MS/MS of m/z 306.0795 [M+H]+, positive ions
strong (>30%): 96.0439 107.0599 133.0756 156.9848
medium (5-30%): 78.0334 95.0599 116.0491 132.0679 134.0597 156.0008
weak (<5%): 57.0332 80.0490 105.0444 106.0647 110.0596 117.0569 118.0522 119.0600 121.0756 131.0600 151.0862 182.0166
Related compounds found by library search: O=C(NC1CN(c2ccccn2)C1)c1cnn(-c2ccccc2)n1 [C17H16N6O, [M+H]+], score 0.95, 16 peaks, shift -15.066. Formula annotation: C15H13ClFN3O. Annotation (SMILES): O=C(NC1CN(c2ccccn2)C1)c1ccc(F)cc1Cl. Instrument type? Orbitrap ID-X. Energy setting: NCE 60%.
